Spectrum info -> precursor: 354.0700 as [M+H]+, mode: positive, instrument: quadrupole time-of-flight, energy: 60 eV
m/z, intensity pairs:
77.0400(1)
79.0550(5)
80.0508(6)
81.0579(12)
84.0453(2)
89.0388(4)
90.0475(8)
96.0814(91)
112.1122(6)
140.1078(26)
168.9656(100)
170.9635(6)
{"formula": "C16H20BrNO3", "smiles": "O=C(O)CCC1CCCN(C(=O)Cc2ccc(Br)cc2)C1", "name": "3-{1-[2-(4-bromophenyl)acetyl]piperidin-3-yl}propanoic acid"}
